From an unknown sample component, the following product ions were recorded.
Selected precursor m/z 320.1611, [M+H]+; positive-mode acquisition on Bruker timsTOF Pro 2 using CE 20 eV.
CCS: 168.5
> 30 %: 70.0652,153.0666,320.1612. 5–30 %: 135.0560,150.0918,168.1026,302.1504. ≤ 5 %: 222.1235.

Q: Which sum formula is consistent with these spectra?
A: C16H21N3O4
Q: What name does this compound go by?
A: 4-{[1-(1-hydroxycyclobutanecarbonyl)pyrrolidin-3-yl]oxy}-N-methylpyridine-2-carboxamide
Q: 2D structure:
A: c1(OC2CCN(C(=O)C3(O)CCC3)C2)ccnc(C(=O)NC)c1
